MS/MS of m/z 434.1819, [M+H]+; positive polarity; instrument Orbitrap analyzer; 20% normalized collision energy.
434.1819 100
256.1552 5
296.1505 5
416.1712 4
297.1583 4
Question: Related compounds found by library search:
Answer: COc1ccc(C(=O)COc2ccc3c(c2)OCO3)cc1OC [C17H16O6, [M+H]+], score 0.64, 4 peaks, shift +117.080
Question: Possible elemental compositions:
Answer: C23H23N5O4 (-0.9 ppm), C14H29ClFN5O7 (+1.5 ppm), C17H37Cl2N3OS2 (-2.0 ppm), C20H24FN5O5 (-3.5 ppm); 73 CHNOPSFCl formulas within 5 ppm
Question: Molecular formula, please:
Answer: C23H23N5O4
Question: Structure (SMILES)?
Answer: O=C(COc1ccc2c(c1)OCO2)Nc1cc(N2CCN(c3ccccc3)CC2)ncn1
